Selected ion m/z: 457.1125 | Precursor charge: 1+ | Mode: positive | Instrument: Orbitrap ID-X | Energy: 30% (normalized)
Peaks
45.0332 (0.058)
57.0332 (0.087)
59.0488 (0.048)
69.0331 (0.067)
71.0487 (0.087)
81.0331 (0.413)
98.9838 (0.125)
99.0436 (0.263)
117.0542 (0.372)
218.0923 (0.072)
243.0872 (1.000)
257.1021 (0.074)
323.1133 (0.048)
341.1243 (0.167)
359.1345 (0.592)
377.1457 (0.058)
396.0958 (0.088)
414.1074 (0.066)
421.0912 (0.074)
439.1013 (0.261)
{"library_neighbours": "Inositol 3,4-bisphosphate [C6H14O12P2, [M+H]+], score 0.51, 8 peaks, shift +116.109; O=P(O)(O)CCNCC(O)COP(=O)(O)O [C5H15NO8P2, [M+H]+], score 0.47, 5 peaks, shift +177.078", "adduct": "[M+H]+", "neutral_mass": "456.1046", "candidate_formulas": "C29H22Cl2O (+1.0 ppm), C17H21N4O9P (+1.3 ppm), C14H26ClFO13 (+1.4 ppm), C18H24Cl2F2N2O5 (+4.8 ppm); 188 CHNOPSFCl formulas within 5 ppm", "formula": "C17H21N4O9P", "fragments": "359.1345 C17H19N4O5+, 243.0872 C12H11N4O2+, 81.0331 C5H5O+", "name": "flavin mononucleotide", "smiles": "Cc1cc2nc3c(=O)[nH]c(=O)nc-3n(CC(O)C(O)C(O)COP(=O)(O)O)c2cc1C"}
